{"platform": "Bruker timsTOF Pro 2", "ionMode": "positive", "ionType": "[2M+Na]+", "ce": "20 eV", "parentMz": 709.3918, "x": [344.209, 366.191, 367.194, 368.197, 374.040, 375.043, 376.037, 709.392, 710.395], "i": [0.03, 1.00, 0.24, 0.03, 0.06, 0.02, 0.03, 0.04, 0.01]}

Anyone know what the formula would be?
C18H25N5O2
Formula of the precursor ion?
C36H50N10NaO4+
